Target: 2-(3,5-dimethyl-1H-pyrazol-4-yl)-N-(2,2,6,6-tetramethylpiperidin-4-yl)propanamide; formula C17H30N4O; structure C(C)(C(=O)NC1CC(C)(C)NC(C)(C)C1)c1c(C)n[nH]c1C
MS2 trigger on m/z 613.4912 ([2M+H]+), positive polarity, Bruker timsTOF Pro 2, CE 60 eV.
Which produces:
168.114, 100% [C8H14N3O+]
307.250, 63% [C17H31N4O+]
123.118, 32% [C9H15+]
84.081, 30% [C5H10N+]
234.160, 27% [C13H20N3O+]
CCS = 256.0
